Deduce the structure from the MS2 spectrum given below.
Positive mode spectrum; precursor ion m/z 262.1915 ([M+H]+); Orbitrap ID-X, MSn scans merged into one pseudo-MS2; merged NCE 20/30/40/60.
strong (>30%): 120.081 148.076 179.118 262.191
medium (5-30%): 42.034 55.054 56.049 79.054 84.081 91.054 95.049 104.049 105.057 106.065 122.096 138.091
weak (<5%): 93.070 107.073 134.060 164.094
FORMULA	C15H23N3O
SMILES	CN(C)c1cccc(C(=O)N(C)C2CCNCC2)c1
